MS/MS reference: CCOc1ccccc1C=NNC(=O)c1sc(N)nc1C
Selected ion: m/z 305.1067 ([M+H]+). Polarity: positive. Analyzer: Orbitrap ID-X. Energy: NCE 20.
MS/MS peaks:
115.0322 587
141.0115 53
158.0381 37
191.0812 73
305.1066 999
